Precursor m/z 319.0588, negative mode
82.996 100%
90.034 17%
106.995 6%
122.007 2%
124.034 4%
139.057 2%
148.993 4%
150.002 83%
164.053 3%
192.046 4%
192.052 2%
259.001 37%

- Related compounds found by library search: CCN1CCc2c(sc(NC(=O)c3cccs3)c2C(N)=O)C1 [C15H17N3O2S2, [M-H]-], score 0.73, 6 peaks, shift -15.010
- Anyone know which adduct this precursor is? [M-H]-
- Give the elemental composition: C15H16N2O2S2
- Give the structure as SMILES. CC1CCc2c(sc(NC(=O)c3cccs3)c2C(N)=O)C1
- Record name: 6-methyl-2-(thiophene-2-amido)-4,5,6,7-tetrahydro-1-benzothiophene-3-carboxamide
- Instrument: Bruker timsTOF Pro 2
- CE: 60 eV
- Collision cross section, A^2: 173.7
